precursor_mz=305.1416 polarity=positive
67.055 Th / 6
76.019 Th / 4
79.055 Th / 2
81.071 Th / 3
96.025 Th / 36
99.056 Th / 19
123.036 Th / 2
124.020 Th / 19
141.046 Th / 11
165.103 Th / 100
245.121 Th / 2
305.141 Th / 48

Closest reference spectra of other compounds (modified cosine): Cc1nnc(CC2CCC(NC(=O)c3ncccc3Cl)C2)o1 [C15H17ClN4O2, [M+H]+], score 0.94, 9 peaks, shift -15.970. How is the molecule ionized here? [M+H]+. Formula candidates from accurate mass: C7H19ClF2N8O (+1.6 ppm), C15H17FN4O2 (+2.5 ppm), C13H22FN2O3P (-2.9 ppm), C11H22F2O7 (+3.2 ppm), C15H26ClO2P (-5.2 ppm); 33 CHNOPSFCl formulas within 10 ppm. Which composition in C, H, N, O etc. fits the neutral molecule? C15H17FN4O2. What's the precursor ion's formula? C15H18FN4O2+. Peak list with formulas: 165.103 C9H13N2O+, 141.046 C6H6FN2O+, 124.020 C6H3FNO+, 99.056 C4H7N2O+, 96.025 C5H3FN+. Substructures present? amide, pyridine, aryl fluoride. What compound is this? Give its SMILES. Cc1nnc(CC2CCC(NC(=O)c3ncccc3F)C2)o1. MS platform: Bruker timsTOF Pro 2. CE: 20/40/60 eV combined.
